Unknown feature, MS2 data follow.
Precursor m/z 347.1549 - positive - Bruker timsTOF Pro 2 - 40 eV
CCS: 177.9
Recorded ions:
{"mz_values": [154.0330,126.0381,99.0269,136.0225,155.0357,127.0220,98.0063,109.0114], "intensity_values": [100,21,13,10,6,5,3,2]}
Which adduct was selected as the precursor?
[M+H]+
Formula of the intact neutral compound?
C17H22N4O2S
Which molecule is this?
1-(5-methoxypyridin-2-yl)-4-[4-(propan-2-yl)-1,3-thiazole-5-carbonyl]piperazine
Candidate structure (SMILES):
COc1ccc(N2CCN(C(=O)c3scnc3C(C)C)CC2)nc1
